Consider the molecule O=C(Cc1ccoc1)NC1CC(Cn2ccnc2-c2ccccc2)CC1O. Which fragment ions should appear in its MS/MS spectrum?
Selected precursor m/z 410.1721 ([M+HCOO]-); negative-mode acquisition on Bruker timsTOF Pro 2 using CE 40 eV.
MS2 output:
123.031 = 7% / 124.041 = 3% / 143.062 = 100% / 346.156 = 2% / 364.168 = 34%
